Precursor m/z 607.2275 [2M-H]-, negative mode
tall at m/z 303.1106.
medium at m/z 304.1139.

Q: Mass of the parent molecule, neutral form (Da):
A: 304.1172
Q: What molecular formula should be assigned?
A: C14H16N4O4
Q: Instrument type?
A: Bruker timsTOF Pro 2
Q: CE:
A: 20 eV
Q: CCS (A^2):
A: 232.9
